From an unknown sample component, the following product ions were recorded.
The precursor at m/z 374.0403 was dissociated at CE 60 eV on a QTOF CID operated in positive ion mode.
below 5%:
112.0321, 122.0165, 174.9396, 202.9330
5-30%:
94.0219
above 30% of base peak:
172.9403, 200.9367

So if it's [M+H]+, the molecule itself is 374.0403 - 1.0073 = 373.0330 Da.
The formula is C15H17BrFNO4 (+1.4 ppm, RDBE 7).
Main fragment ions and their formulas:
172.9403 C6H3BrF+, loss of C9H15NO4
94.0219 C6H3F+, loss of C9H15BrNO4
Substructure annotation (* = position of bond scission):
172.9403 *c1cc(Br)ccc1F
94.0219 *c1ccc(F)c(*)c1
Conclusion: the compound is C(=O)(c1cc(Br)ccc1F)N(CCC(=O)O)CC1CCCO1, formula C15H17BrFNO4.
